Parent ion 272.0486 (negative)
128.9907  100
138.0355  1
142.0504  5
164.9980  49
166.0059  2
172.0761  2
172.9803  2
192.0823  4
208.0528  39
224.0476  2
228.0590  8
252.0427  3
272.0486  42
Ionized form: [M-H]-. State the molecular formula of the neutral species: C12H13ClFNO3. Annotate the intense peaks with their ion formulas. 228.0590 C11H12ClFNO-; 208.0528 C11H11ClNO-; 192.0823 C11H11FNO-; 142.0504 C6H8NO3-; 128.9907 C6H3ClF-. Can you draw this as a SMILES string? CC(C)C(NC(=O)c1cc(Cl)ccc1F)C(=O)O. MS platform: Orbitrap ID-X. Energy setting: 20% (normalized).
